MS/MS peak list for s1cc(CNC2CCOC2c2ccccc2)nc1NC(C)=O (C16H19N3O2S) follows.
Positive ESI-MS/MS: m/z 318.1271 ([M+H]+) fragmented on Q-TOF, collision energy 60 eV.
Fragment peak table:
strong (>30%): 91.055 113.018
medium (5-30%): 70.996 86.006 115.055 117.071 128.063
weak (<5%): 69.045 77.039 105.034 127.055
